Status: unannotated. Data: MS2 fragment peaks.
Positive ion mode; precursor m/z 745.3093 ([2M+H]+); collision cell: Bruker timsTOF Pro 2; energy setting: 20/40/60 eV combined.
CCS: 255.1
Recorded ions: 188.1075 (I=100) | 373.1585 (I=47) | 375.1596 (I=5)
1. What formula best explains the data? C20H24N2O3S
2. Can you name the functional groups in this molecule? lactam; sulfonamide; benzene ring
3. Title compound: 2,5-dimethyl-N-[2-(2-oxopyrrolidin-1-yl)-1-phenylethyl]benzene-1-sulfonamide
4. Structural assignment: Cc1ccc(C)c(S(=O)(=O)NC(CN2CCCC2=O)c2ccccc2)c1
